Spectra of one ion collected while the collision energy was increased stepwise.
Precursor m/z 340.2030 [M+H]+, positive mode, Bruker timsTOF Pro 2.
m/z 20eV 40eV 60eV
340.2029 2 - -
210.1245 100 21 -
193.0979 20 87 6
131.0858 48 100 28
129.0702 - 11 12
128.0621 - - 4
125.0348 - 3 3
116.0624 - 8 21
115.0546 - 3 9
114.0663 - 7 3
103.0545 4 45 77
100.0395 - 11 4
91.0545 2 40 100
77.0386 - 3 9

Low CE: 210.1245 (C10H16N3O2+) most intense. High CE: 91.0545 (C7H7+) most intense.
Label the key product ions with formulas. 210.1245 C10H16N3O2+, 193.0979 C10H13N2O2+, 131.0858 C10H11+, 129.0702 C10H9+, 116.0624 C9H8+, 103.0545 C8H7+, 91.0545 C7H7+
So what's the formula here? C20H25N3O2
Give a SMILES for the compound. O=C(CCc1nnc(C2CCCC2)o1)NC1(c2ccccc2)CCC1
